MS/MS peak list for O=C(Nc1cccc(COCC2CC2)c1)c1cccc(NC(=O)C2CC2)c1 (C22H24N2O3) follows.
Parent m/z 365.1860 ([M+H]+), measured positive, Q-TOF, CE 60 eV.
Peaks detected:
69.033 [46]
120.045 [39]
132.045 [100]
160.074 [34]
180.081 [66]
188.071 [31]
192.069 [48]
207.092 [75]
208.083 [37]
210.079 [63]
224.094 [46]
225.101 [40]
